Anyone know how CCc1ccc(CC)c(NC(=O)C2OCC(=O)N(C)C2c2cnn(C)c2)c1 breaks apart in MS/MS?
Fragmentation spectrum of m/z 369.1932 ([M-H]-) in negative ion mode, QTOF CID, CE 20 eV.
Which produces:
strong (> 30 %) at m/z 206.119 [C12H16NO2-]	369.194 [C20H25N4O3-].
medium (5–30 %) at m/z 220.073 [C10H10N3O3-]	298.157 [C17H20N3O2-].
weak (≤ 5 %) at m/z 148.113 [C10H14N-]	311.189 [C18H23N4O-].
CCS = 196.2
